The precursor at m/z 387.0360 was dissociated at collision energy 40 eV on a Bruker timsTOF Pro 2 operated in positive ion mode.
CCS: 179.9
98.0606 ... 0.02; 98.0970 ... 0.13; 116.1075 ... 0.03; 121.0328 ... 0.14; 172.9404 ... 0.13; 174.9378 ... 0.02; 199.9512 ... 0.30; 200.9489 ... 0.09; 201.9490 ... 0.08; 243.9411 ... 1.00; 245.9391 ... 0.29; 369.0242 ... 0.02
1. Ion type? [M+H]+
2. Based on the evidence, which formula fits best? C15H16BrFN2O4
3. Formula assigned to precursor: C15H17BrFN2O4+
4. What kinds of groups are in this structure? amide; benzene ring; morpholine; aryl fluoride; aryl bromide
5. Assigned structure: C(=O)(Cn1c(=O)oc2cc(Br)c(F)cc21)N1CC(C)OC(C)C1
6. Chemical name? 6-bromo-3-[2-(2,6-dimethylmorpholin-4-yl)-2-oxoethyl]-5-fluoro-2,3-dihydro-1,3-benzoxazol-2-one
